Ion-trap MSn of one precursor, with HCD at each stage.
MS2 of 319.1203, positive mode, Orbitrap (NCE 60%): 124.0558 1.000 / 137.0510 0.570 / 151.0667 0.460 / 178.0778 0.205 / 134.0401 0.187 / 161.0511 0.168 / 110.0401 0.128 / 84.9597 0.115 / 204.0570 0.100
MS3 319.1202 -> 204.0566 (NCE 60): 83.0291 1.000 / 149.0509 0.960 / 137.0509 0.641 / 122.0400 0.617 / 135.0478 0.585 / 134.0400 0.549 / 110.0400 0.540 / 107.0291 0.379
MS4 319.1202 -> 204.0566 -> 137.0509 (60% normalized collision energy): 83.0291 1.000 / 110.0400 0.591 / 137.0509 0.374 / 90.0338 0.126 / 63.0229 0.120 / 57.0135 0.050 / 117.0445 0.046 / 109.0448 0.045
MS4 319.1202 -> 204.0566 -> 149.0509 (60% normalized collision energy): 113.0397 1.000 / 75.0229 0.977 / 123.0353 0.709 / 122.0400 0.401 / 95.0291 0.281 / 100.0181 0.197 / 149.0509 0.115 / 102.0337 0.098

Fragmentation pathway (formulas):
C15H16FN4O3+ -(C5H9NO2)-> C10H7FN3O+ -(C2HNO)-> C8H6FN2+
- Precursor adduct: [M+H]+
- Determine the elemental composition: C15H15FN4O3
- Structure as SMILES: O=C(Nc1ccnn1-c1ccc(F)cc1)NC1CC(C(=O)O)C1
